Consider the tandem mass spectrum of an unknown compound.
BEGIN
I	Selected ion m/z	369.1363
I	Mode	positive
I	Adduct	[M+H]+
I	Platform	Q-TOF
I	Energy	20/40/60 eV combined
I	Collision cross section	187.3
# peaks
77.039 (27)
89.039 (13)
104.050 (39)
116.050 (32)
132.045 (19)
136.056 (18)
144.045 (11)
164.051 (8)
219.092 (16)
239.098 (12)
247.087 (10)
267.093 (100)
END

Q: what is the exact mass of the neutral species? 368.1285
Product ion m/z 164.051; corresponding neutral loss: C10H11N3O2
Top-ranked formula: C19H17FN4O3
SMILES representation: CCOC(=O)CN(C(=O)c1cn(-c2ccccc2)nn1)c1ccccc1F
Name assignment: ethyl 2-[N-(2-fluorophenyl)-1-(1-phenyl-1H-1,2,3-triazol-4-yl)formamido]acetate
